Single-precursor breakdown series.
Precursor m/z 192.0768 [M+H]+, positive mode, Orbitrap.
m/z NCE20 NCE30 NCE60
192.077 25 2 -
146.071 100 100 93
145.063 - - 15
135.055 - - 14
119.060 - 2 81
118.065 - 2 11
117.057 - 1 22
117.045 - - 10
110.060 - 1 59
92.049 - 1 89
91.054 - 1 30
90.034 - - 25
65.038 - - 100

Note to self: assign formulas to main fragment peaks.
146.071 C8H8N3+, 145.063 C8H7N3+
Proposed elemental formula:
C9H9N3O2
Give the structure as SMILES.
C(=O)(O)Cn1ncc2cc(C)cnc21
